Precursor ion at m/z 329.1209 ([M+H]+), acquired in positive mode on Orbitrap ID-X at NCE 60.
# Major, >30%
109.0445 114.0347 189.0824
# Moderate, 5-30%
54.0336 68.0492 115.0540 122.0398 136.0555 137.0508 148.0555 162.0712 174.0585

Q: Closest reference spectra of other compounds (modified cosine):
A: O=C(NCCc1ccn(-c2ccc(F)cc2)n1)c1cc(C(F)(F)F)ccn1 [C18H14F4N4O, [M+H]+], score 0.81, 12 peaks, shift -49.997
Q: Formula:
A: C17H14F2N4O
Q: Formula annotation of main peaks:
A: 189.0824 C11H10FN2+, 174.0585 C10H7FN2+, 137.0508 C7H6FN2+, 109.0445 C7H6F+, 54.0336 C3H4N+
Q: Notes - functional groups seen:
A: amide; benzene ring; pyridine; pyrazole; aryl fluoride
Q: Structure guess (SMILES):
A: O=C(NCCc1ccn(-c2ccc(F)cc2)n1)c1ccc(F)cn1
